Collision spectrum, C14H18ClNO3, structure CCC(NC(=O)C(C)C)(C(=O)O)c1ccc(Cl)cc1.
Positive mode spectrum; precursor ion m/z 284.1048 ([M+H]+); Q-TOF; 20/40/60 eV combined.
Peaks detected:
|| Ion m/z || Rel. Int. ||
|| 77.0390 || 292 ||
|| 88.0762 || 179 ||
|| 89.0393 || 37 ||
|| 91.0546 || 71 ||
|| 113.0156 || 209 ||
|| 115.0545 || 153 ||
|| 116.0620 || 156 ||
|| 125.0157 || 314 ||
|| 133.0892 || 30 ||
|| 138.0112 || 24 ||
|| 141.0104 || 786 ||
|| 151.0313 || 91 ||
|| 153.0341 || 30 ||
|| 153.0469 || 23 ||
|| 168.0577 || 999 ||
|| 197.0367 || 348 ||
|| 214.0633 || 47 ||
